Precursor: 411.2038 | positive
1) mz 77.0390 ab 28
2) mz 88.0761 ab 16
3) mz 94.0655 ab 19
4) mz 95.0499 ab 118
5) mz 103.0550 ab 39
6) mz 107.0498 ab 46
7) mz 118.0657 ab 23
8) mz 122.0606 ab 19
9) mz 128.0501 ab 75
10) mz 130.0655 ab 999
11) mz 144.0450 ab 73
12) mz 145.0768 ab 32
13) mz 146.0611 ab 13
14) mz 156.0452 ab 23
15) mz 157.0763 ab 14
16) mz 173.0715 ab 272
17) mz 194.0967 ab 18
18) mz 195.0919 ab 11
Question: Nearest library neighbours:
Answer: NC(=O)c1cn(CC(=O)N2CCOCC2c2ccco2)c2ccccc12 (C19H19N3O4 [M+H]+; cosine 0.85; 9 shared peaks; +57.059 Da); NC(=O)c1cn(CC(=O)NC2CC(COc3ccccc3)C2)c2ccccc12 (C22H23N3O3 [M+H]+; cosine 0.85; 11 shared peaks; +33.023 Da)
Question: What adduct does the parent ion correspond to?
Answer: [M+H]+
Question: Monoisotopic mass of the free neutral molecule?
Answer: 410.1954
Question: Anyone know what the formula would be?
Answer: C22H26N4O4
Question: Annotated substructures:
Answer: amide; tertiary amine; benzene ring; indole; morpholine; furan
Question: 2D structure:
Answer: Cc1ccc(C(CNC(=O)Cn2cc(C(N)=O)c3ccccc32)N2CCOCC2)o1
Question: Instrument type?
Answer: Bruker timsTOF Pro 2
Question: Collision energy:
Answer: 60 eV
Question: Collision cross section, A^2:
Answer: 191.4
